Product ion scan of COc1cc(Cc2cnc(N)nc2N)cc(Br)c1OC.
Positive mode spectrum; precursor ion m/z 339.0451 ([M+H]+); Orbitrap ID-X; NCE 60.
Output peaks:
    323.0136[100] <C12H12BrN4O2+>
    123.0663[76] <C5H7N4+>
    215.0927[27] <C11H11N4O+>
    81.0445[20]
    110.0585[18] <C4H6N4+>
    187.0977[17]
    216.1005[16] <C11H12N4O+>
    295.0189[11] <C11H12BrN4O+>
